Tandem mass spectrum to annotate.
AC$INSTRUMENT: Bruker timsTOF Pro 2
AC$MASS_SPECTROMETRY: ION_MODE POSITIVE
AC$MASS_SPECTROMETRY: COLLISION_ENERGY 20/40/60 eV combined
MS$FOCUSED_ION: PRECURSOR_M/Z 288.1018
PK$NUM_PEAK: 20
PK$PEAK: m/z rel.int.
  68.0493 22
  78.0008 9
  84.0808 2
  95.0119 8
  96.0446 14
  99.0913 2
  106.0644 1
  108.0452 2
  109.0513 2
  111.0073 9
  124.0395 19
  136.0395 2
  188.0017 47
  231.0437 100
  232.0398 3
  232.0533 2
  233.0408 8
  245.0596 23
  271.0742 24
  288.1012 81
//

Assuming [M+H]+, subtracting the adduct gives 288.1018 - 1.0073 = 287.0945 Da for the neutral.
Elemental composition C11H17N3O4S (+1.9 ppm, RDBE 5), picked from 39 formulas within 10 ppm.
Consistent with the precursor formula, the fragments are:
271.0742 C11H15N2O4S+, loss of ammonia (H3N)
245.0596 C9H13N2O4S+, loss of C2H5N
231.0437 C8H11N2O4S+, loss of C3H7N
188.0017 C6H6NO4S+, loss of C5H12N2
68.0493 C4H6N+, loss of C7H12N2O4S
Likely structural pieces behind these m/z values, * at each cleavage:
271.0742 *CCN(CC(*)C)C(=O)c1ccc(S(=O)(=O)NC)o1
188.0017 *C(=O)c1ccc(S(=O)(=O)NC)o1
Identity: N-methyl-5-(3-methylpiperazine-1-carbonyl)furan-2-sulfonamide, C11H17N3O4S, structure C1(C)CN(C(=O)c2ccc(S(=O)(=O)NC)o2)CCN1.
